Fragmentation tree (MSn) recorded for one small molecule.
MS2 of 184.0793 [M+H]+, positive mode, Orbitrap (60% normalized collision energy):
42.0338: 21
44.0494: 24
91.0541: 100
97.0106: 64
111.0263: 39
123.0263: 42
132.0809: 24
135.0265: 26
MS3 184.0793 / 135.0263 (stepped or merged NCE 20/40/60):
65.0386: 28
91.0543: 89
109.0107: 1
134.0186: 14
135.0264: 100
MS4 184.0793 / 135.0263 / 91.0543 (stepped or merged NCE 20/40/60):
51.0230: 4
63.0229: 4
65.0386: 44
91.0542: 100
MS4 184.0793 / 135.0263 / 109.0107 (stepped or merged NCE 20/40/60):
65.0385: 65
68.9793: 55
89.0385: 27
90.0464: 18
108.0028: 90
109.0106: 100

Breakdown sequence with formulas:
C9H14NOS+, minus CH7NO gives C8H7S+, minus CS gives C7H7+
C9H14NOS+, minus CH7NO gives C8H7S+, minus C2H2 gives C6H5S+
Molecular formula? C9H13NOS
Connectivity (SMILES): CNCC1OCCc2ccsc21
State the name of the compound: Ulotaront
